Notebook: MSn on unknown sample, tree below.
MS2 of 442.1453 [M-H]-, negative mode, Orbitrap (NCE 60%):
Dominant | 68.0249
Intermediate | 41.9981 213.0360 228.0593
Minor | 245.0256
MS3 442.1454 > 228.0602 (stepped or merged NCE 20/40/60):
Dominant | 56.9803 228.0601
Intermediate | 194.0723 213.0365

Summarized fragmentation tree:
C23H20N7OS- -(C11H10N4O)-> C12H10N3S-
Formula: C23H21N7OS
Smiles: Cc1nn(C)c2nc(-c3cccs3)cc(C(=O)NCc3ccccc3Cn3cncn3)c12
